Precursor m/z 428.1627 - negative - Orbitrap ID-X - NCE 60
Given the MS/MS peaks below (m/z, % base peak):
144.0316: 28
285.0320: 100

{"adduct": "[M-H]-", "formula": "C25H23N3O4", "smiles": "COc1ccc(-c2cc(C(=O)NN=C(C)c3ccc(C)o3)c3ccccc3n2)c(OC)c1"}
